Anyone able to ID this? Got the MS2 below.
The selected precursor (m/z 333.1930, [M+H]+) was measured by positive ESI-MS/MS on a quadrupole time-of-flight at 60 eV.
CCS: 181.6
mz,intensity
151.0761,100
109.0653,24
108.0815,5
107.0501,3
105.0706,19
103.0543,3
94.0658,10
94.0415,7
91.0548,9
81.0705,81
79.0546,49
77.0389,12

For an [M+H]+ ion, the uncharged species has mass 333.1930 - 1.0073 = 332.1857 Da.
With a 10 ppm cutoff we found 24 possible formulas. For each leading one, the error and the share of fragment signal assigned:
C10H24N10OS +0.6 ppm, 100%
C17H24N4O3 +2.7 ppm, 100%
C11H25N8O2P +5.8 ppm, 100%
C10H21FN10O2 +7.3 ppm, 100%
Rather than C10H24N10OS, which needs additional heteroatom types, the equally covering C17H24N4O3 is selected (+2.7 ppm, RDBE 8).
Identify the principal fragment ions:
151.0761 C9H11O2+, loss of C8H14N4O
109.0653 C7H9O+, loss of C10H16N4O2
105.0706 C8H9+, loss of C9H16N4O3
94.0658 C6H8N+, loss of C11H17N3O3
94.0415 C4H4N3+, loss of C13H21NO3
91.0548 C7H7+, loss of C10H18N4O3
81.0705 C6H9+, loss of C11H16N4O3
79.0546 C6H7+, loss of C11H18N4O3
77.0389 C6H5+, loss of C11H20N4O3
We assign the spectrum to 4-[(3S,4S)-4-methoxy-1-[2-methyl-5-(propan-2-yl)furan-3-carbonyl]pyrrolidin-3-yl]-1-methyl-1H-1,2,3-triazole, formula C17H24N4O3, SMILES Cn1cc(C2CN(C(=O)c3cc(C(C)C)oc3C)CC2OC)nn1.
